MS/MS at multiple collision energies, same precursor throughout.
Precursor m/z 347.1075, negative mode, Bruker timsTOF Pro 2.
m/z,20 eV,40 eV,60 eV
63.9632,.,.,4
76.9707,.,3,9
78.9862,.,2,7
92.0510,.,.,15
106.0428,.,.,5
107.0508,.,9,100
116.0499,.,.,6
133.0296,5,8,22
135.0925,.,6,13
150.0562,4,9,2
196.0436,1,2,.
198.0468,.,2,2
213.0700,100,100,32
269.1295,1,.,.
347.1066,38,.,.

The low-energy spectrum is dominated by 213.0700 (C9H13N2O2S-), the high-energy spectrum by 107.0508 (C7H7O-).
Adduct: [M-H]-
Fragments: 213.0700 C9H13N2O2S-, 135.0925 C8H11N2-, 133.0296 C8H5O2-, 107.0508 C7H7O-, 92.0510 C6H6N-
Formula: C17H20N2O4S
Smiles: CC(NC(=O)Cc1ccccc1O)c1ccccc1NS(C)(=O)=O
